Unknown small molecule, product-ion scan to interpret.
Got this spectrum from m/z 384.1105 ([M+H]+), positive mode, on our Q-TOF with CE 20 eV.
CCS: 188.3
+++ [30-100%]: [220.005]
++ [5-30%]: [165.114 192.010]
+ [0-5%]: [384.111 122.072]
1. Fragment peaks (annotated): 220.005 C8H5F3NOS+; 192.010 C7H5F3NS+; 165.114 C8H13N4+
2. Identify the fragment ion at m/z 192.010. C7H5F3NS+
3. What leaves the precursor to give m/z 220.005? C8H12N4
4. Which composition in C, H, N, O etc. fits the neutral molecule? C16H16F3N5OS
5. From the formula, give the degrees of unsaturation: 10
6. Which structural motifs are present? amide, thioether, pyridine, piperazine, pyrimidine, trifluoromethyl
7. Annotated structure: O=C(CSc1ccc(C(F)(F)F)cn1)N1CCN(c2ncccn2)CC1
